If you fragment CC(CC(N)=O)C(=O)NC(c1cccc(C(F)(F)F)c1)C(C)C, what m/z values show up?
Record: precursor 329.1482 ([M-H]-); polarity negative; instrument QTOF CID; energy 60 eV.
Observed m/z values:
strong (>30%): 112.040 [C5H6NO2-] 145.027 [C7H4F3-]
medium (5-30%): 84.045 [C4H6NO-] 97.016 [C4H3NO2-] 96.009 [C4H2NO2-] 94.030 [C5H4NO-]
weak (<5%): 111.004
CCS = 176.0
